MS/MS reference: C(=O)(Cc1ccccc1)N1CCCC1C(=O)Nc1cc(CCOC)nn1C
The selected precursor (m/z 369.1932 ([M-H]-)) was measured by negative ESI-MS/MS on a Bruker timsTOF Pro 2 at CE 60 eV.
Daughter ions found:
1) mz:154.0984 int:100
2) mz:139.0754 int:82
3) mz:251.1520 int:13
4) mz:152.0832 int:13
5) mz:206.1165 int:5
6) mz:223.1197 int:4
7) mz:94.0413 int:2
